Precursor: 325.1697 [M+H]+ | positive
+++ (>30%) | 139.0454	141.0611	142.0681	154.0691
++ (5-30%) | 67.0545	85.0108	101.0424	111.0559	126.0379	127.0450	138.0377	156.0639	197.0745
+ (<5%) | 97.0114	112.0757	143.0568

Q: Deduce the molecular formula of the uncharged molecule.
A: C15H24N4O2S
Q: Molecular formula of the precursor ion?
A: C15H25N4O2S+
Q: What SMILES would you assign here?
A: CCc1nc(CCNC(=O)NC2CCC(=O)N(C)C2)sc1C
Q: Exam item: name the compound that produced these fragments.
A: 3-[2-(4-ethyl-5-methyl-1,3-thiazol-2-yl)ethyl]-1-(1-methyl-6-oxopiperidin-3-yl)urea
Q: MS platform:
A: Bruker timsTOF Pro 2
Q: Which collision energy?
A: 60 eV
Q: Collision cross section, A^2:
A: 173.6
